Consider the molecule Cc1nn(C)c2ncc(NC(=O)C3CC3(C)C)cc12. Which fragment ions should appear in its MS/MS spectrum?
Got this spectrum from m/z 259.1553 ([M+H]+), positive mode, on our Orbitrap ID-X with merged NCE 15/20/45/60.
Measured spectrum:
intense, over 30%	259.1553
moderate, 5 to 30%	162.0899	163.0978
faint, up to 5%	111.0551	122.0711	134.0711	147.0664	148.0742	161.0821	189.0771	203.0928
